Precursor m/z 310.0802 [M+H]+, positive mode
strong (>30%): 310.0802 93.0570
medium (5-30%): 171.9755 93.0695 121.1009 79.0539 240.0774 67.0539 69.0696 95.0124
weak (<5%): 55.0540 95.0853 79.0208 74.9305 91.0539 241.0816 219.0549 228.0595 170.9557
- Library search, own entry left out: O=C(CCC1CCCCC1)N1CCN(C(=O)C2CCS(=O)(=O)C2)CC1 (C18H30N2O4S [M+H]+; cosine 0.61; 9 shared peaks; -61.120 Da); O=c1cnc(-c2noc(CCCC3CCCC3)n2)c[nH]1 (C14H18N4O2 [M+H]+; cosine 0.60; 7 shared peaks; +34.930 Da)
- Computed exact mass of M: 309.0728
- Suggest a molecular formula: C15H20BrNO
- Determine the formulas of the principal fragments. 171.9755 C6H7BrN+; 93.0695 C7H9+; 93.0570 C6H7N+
- 2D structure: O=C(CCC1CCCCC1)Nc1cccc(Br)c1
- Instrument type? Orbitrap ID-X
- Which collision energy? stepped or merged NCE 20/45/60
